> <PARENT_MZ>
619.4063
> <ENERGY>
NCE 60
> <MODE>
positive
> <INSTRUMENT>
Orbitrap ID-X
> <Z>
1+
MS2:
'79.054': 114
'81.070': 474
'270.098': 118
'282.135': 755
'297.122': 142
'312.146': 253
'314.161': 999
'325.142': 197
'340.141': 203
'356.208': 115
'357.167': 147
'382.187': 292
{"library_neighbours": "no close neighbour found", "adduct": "[M+H]+", "neutral_mass": "618.4006", "candidate_formulas": "C24H56FN8O7P (-0.5 ppm), C30H58ClF3N2O5 (+0.6 ppm), C34H50N8O3 (-2.5 ppm), C36H53F3N2O3 (-2.9 ppm), C24H59N8O6PS (-4.1 ppm); 125 CHNOPSFCl formulas within 5 ppm", "formula": "C34H50N8O3", "rdbe": "14", "class": "Organoheterocyclic compounds > Pteridines and derivatives", "smiles": "CCC1C(=O)N(C)c2cnc(Nc3ccc(C(=O)NC4CCC(N5CCN(CC6CC6)CC5)CC4)cc3OC)nc2N1C(C)C", "name": "Volasertib"}
